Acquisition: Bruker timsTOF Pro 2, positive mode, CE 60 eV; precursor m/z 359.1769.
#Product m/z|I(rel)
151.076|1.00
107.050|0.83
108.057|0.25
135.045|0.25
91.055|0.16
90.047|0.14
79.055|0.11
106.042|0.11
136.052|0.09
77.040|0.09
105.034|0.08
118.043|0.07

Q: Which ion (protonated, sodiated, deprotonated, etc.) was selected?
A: [M+H]+
Q: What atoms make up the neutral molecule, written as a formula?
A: C20H23FN2O3
Q: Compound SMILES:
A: COc1ccc(CN(C)C(=O)NC2CC2c2ccc(F)cc2)cc1OC
